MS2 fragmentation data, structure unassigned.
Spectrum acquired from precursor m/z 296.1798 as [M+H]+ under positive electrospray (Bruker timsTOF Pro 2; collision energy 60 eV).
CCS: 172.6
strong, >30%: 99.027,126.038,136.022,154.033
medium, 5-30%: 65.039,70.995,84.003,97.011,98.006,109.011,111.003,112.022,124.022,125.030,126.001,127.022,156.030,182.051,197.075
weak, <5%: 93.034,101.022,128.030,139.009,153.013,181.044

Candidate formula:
C15H25N3OS
Structure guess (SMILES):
C(CN1CCCC(C)C1)NC(=O)c1scnc1C(C)C
